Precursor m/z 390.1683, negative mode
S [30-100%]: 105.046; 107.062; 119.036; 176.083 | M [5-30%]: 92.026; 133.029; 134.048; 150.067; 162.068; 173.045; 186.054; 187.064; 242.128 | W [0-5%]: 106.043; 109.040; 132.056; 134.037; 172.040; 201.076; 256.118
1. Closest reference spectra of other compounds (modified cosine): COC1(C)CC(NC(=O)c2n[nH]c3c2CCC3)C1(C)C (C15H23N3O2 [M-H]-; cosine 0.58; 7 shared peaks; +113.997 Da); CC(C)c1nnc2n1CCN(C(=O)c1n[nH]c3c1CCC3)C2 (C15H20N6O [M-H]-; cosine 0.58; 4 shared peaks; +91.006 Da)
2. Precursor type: [M-H]-
3. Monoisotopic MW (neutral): 391.1757
4. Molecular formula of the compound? C20H21N7O2
5. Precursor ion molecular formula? C20H20N7O2-
6. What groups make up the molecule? amide, pyrrolidine, pyrazole
7. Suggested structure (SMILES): O=C(c1n[nH]c2c1CCC2)N1CC2CCCC2(c2nc(-c3cnccn3)no2)C1
8. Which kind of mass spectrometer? Bruker timsTOF Pro 2
9. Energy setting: 60 eV
10. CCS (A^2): 206.1
